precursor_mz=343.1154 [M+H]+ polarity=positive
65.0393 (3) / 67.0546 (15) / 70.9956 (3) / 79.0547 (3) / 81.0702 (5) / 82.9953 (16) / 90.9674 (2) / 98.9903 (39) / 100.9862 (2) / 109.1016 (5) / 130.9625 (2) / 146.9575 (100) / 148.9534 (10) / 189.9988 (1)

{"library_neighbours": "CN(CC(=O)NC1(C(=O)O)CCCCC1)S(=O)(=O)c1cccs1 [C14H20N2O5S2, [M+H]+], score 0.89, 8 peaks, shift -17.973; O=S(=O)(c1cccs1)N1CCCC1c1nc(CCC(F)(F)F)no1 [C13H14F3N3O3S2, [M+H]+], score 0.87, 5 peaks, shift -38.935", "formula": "C15H22N2O3S2", "rdbe": "6", "smiles": "N(CCC1=CCCCC1)C(=O)C(C)NS(=O)(=O)c1cccs1", "instrument": "Bruker timsTOF Pro 2", "collision_energy": "60 eV", "ccs": "177.5"}
